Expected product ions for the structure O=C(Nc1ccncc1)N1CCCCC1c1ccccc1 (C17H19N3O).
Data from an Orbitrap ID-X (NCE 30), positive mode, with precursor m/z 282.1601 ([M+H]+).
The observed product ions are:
56.049 4 = C3H6N+; 82.065 4 = C5H8N+; 91.054 8 = C7H7+; 95.060 9 = C5H7N2+; 96.044 3 = C5H6NO+; 105.033 9;
117.070 2 = C9H9+; 121.039 97 = C6H5N2O+; 145.039 3 = C8H5N2O+; 145.064 3 = C10H9O+; 145.101 12 = C11H13+; 160.112 4 = C11H14N+;
162.127 100 = C11H16N+; 188.107 38 = C12H14NO+; 282.161 3 = C17H20N3O+
